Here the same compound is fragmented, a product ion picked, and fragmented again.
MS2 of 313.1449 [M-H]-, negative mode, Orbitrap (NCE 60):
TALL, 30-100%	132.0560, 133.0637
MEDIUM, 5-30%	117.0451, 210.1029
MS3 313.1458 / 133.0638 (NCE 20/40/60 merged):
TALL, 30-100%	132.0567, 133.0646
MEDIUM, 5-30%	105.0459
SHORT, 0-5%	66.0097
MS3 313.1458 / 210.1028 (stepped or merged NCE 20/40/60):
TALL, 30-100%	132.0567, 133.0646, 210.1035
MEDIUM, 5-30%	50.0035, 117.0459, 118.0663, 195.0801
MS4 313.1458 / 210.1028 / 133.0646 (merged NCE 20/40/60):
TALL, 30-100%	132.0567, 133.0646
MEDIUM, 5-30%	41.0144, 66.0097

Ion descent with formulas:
C20H17N4-, minus C7H5N gives C13H12N3-
1. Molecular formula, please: C20H18N4
2. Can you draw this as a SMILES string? Cc1cc(C)n2c(Nc3ccccc3)c(-c3ccccc3)nc2n1
3. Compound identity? 5,7-dimethyl-N,2-diphenylimidazo[1,2-a]pyrimidin-3-amine
